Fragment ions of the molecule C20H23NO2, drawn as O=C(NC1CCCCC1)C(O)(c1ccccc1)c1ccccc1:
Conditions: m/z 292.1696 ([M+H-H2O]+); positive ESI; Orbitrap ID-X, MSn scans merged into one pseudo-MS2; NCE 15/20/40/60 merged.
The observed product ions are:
51.0229 4 C4H3+
55.0542 23 C4H7+
56.0495 7 C3H6N+
77.0385 9 C6H5+
81.0699 5 C6H9+
83.0855 8 C6H11+
95.0491 11 C6H7O+
98.0964 36 C6H12N+
104.0494 66 C7H6N+
152.0621 4
165.0700 6 C13H9+
167.0857 7 C13H11+
182.0965 100 C13H12N+
210.0915 4 C14H12NO+
264.1749 84 C19H22N+
292.1702 9 C20H22NO+
